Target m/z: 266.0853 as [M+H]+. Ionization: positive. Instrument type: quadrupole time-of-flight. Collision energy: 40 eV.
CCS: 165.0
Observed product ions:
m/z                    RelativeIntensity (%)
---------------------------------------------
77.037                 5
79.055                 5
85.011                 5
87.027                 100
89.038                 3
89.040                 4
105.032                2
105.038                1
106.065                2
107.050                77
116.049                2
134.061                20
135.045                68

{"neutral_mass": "265.0773", "precursor_ion": "C13H16NO3S+", "fragments": "135.045 C8H7O2+; 134.061 C8H8NO+; 107.050 C7H7O+; 87.027 C4H7S+; 85.011 C4H5S+", "diagnostic_ions": "77.037 = phenyl", "formula": "C13H15NO3S", "rdbe": "7", "groups": "carboxylic acid; amide; thioether; benzene ring", "smiles": "O=C(O)c1ccc(CNC(=O)C2CCSC2)cc1", "name": "4-{[(thiolan-3-yl)formamido]methyl}benzoic acid"}
